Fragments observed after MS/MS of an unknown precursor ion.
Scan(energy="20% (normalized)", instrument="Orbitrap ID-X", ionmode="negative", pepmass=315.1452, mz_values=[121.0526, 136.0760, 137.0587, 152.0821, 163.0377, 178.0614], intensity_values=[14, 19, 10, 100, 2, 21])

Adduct [M-H]- -> M = 315.1452 + 1.0073 = 316.1525 Da
Exam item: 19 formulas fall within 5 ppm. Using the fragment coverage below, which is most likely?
C10H21N8O2P -0.1 ppm, 100%
C11H21ClN8O -0.7 ppm, 99%
C9H17FN10O2 +1.5 ppm, 100%
C16H20N4O3 -3.4 ppm, 100%
C14H19F3N4O +4.4 ppm, 86%
Coverage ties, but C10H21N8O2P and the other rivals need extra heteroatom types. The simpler C16H20N4O3 is right (-3.4 ppm; RDBE 9).
Consistent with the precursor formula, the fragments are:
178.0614 C8H8N3O2-, loss of C8H11NO
152.0821 C7H10N3O-, loss of C9H9NO2
137.0587 C6H7N3O-, loss of C10H12NO2
136.0760 C8H10NO-, loss of C8H9N3O2
Cleavage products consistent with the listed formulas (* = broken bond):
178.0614 *C(=O)Nc1c(C)nc(OC)nc1C
152.0821 *Nc1c(C)nc(OC)nc1C
136.0760 *Nc1ccc(OC)cc1C
Best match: COc1ccc(NC(=O)Nc2c(C)nc(OC)nc2C)c(C)c1 [C16H20N4O3]
